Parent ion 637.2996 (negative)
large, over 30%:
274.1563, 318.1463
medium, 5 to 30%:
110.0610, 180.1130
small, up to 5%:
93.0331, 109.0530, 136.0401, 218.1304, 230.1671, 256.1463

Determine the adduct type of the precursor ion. [2M-H]-
What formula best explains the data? C16H21N3O4
Assigned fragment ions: 318.1463 C16H20N3O4-, 274.1563 C15H20N3O2-, 110.0610 C6H8NO-
Structure, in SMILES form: CCCn1nc(C)c(C(=O)NCc2cc(C(=O)O)c(C)o2)c1C
Title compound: 5-{[(3,5-dimethyl-1-propyl-1H-pyrazol-4-yl)formamido]methyl}-2-methylfuran-3-carboxylic acid
MS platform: Bruker timsTOF Pro 2
Energy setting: stepped 20/40/60 eV
Collision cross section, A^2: 255.4
